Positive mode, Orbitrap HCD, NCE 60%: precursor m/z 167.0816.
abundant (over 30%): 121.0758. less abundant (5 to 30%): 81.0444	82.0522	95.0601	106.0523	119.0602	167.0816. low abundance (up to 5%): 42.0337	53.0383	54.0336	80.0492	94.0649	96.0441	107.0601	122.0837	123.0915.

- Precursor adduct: [M+H]+
- Parent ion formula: C8H11N2O2+
- Which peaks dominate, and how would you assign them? 121.0758 C7H9N2+, 106.0523 C6H6N2+, 81.0444 C4H5N2+
- What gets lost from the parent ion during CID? CH2O2 (formic acid (or H2O + CO)) to 121.0758
- Give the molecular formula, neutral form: C8H10N2O2
- Ring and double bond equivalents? 5
- Please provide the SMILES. O=C(O)C1CCn2ccnc2C1
